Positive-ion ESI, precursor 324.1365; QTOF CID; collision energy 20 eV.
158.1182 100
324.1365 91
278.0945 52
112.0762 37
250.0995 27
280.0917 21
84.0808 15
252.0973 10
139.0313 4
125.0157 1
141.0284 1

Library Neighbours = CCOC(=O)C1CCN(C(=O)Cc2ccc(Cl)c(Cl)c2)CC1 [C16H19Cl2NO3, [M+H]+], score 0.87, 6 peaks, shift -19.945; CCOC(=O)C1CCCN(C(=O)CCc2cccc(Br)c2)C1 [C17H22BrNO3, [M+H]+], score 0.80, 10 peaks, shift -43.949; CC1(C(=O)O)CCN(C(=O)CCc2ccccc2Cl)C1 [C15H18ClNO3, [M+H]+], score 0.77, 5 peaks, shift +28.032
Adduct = [M+H]+
Candidate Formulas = C16H14FN7 (-0.8 ppm), C17H22ClNO3 (+1.2 ppm), C16H19F2N3S (+7.6 ppm); 43 CHNOPSFCl formulas within 10 ppm
Formula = C17H22ClNO3
Fragments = 278.0945 C15H17ClNO2+, 250.0995 C14H17ClNO+, 158.1182 C8H16NO2+, 112.0762 C6H10NO+, 84.0808 C5H10N+
Neutral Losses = C2H6O (ethanol) to 278.0945
Name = ethyl 1-[3-(4-chlorophenyl)propanoyl]piperidine-3-carboxylate
Smiles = c1cc(Cl)ccc1CCC(=O)N1CCCC(C(=O)OCC)C1
